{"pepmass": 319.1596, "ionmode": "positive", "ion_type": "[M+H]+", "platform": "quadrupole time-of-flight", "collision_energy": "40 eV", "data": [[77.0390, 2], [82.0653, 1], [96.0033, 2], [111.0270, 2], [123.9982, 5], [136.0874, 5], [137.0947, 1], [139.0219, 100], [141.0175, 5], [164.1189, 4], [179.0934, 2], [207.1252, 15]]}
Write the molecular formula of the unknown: C16H22N4OS. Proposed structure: CCc1ccc(C(=O)N2CCC(c3nncn3CC)CC2)s1.
